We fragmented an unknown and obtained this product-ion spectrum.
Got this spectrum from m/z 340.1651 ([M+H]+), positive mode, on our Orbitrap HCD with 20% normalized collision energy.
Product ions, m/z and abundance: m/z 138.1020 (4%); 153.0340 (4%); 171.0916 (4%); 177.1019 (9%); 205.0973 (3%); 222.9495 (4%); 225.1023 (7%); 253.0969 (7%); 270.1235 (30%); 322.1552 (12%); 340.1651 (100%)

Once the [M+H]+ adduct is accounted for, M = 340.1651 - 1.0073 = 339.1578 Da.
5 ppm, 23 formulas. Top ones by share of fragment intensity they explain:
C9H19F2N9O3 -0.2 ppm, 90%
C14H22ClN7O +1.1 ppm, 87%
C19H21N3O3 -1.4 ppm, 95%
C13H22N7O2P +1.7 ppm, 90%
Given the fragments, C19H21N3O3 is the most plausible formula (-1.4 ppm; RDBE 11).
Annotated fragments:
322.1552 C19H20N3O2+, loss of water (H2O)
270.1235 C15H16N3O2+, loss of C4H6O
253.0969 C15H13N2O2+, loss of C4H9NO
225.1023 C14H13N2O+, loss of C5H9NO2
205.0973 C11H13N2O2+, loss of C8H9NO
In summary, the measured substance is COc1ccc2c(c1)CCN2C(=O)c1ccnc(NC(=O)C(C)C)c1, of composition C19H21N3O3.
Isomers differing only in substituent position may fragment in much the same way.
